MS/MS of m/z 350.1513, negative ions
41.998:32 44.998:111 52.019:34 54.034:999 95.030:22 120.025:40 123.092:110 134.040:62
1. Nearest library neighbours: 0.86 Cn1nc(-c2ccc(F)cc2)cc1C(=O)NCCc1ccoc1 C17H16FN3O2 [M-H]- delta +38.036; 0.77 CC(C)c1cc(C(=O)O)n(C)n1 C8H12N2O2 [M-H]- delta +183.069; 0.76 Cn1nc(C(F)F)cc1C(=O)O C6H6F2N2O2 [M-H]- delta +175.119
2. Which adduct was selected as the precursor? [M+HCOO]-
3. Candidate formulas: C11H20F5N3O (+1.5 ppm), C9H17F2N9O (+2.2 ppm), C16H20FN3O2 (-2.8 ppm), C8H22ClF2N7O (-3.8 ppm); 10 CHNOPSFCl formulas within 5 ppm
4. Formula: C16H20FN3O2
5. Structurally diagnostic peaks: 41.998 = cyanate
6. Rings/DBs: 8
7. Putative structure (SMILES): CC(C)c1cc(C(=O)NC(CO)c2ccc(F)cc2)n(C)n1
8. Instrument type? Orbitrap ID-X
9. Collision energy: NCE 60%
